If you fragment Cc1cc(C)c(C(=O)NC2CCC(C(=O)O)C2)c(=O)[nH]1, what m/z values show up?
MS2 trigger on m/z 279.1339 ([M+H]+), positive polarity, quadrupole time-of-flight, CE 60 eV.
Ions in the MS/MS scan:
> 30 %: 94.0660 [C6H8N+]; 150.0556 [C8H8NO2+]
5–30 %: 77.0391 [C6H5+]; 78.0347 [C5H4N+]; 93.0578 [C6H7N+]; 131.0606 [C8H7N2+]; 149.0710 [C8H9N2O+]
≤ 5 %: 122.0608 [C7H8NO+]
CCS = 160.7
